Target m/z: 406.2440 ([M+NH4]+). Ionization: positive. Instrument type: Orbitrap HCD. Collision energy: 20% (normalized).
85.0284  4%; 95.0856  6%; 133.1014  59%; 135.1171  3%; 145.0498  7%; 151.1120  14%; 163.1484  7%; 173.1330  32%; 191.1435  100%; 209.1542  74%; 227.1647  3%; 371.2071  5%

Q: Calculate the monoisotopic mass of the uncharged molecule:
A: 388.2097
Q: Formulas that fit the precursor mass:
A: C19H32O8 (+1.2 ppm), C13H25FN10O3 (+1.7 ppm), C18H36ClF2O2P (-2.0 ppm), C19H36Cl2F2O (-2.5 ppm); 34 CHNOPSFCl formulas within 5 ppm
Q: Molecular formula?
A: C19H32O8
Q: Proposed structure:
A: CC(=O)CCC1=C(C)C(OC2OC(CO)C(O)C(O)C2O)C(O)CC1(C)C
